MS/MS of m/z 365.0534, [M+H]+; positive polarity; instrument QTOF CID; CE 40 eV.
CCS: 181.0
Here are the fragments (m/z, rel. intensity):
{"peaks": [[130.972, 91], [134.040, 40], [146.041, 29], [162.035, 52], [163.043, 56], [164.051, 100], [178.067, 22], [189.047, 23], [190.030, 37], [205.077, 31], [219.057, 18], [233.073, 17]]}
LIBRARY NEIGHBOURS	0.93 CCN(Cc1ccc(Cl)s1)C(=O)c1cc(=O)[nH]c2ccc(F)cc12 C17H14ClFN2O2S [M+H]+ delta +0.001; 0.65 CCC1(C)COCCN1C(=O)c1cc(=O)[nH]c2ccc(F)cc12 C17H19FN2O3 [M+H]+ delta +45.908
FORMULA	C17H14ClFN2O2S
GROUPS	amide, benzene ring, pyridine, thiophene, aryl fluoride, aryl chloride
SMILES	c1(Cl)ccc(CN(CC)C(=O)c2cc(=O)[nH]c3cc(F)ccc23)s1
